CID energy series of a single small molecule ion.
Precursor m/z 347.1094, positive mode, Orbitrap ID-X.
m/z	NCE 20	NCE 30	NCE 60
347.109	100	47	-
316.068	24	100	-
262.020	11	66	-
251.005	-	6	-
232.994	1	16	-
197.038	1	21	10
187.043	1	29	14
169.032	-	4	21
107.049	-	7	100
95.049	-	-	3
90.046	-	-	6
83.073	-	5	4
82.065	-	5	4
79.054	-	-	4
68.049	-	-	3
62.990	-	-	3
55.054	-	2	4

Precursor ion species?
[M+H]+
Determine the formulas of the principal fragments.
316.068 C13H18NO4S2+, 262.020 C9H12NO4S2+, 232.994 C8H9O4S2+, 169.032 C8H9O2S+
Which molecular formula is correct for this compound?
C14H22N2O4S2
Molecular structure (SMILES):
CNC1CCN(S(=O)(=O)c2cc(S(C)(=O)=O)ccc2C)CC1
